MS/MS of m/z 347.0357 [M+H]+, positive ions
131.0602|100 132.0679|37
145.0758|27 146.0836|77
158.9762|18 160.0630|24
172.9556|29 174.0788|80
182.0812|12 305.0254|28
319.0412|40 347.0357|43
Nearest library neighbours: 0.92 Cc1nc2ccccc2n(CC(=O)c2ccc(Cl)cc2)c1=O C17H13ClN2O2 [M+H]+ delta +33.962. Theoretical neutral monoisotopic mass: 346.0276. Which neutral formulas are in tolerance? C11H10N2O11 (-0.1 ppm), C14H13Cl2FN2O3 (-0.9 ppm), C15H17Cl2O3P (-2.3 ppm), C17H12Cl2N2O2 (+2.4 ppm), C16H12ClN2O3P (+2.9 ppm); 68 CHNOPSFCl formulas within 5 ppm. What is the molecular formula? C17H12Cl2N2O2. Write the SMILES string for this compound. Cc1nc2ccccc2nc1OCC(=O)c1ccc(Cl)c(Cl)c1. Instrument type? Orbitrap ID-X. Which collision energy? NCE 45.
